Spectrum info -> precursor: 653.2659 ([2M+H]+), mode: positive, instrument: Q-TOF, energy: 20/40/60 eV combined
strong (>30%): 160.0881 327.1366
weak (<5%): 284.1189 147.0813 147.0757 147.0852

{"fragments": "327.1366 C16H16FN6O+", "formula": "C16H15FN6O", "rdbe": "12", "smiles": "Cc1nnnn1-c1cccc(NCC(=O)Nc2ccccc2F)c1"}
